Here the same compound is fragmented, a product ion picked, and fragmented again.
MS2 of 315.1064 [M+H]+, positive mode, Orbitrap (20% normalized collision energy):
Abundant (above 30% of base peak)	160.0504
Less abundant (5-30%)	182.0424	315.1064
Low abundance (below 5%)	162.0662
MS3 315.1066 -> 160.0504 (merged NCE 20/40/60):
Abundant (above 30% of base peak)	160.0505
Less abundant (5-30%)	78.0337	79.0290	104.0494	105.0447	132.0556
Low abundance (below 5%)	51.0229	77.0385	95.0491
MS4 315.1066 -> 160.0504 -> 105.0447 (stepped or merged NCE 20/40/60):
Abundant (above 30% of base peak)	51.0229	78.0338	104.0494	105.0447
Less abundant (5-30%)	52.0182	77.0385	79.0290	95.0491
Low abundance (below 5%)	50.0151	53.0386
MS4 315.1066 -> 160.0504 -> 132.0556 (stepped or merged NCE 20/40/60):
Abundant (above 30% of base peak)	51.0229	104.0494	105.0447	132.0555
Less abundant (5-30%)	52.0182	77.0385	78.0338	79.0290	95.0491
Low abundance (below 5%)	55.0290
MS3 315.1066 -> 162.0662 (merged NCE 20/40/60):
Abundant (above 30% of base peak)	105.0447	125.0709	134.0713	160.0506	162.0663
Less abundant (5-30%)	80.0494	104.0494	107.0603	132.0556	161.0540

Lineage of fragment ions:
C13H14F3N4O2+ -(C5H8F3NO)-> C8H6N3O+ -(C2HNO)-> C6H5N2+
C13H14F3N4O2+ -(C5H8F3NO)-> C8H6N3O+ -(CO)-> C7H6N3+
C13H14F3N4O2+ -(C5H6F3NO)-> C8H8N3O+
1. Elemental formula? C13H13F3N4O2
2. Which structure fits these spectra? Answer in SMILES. O=C(c1cnn2ccc(N)cc12)N1CCOC(C(F)(F)F)C1
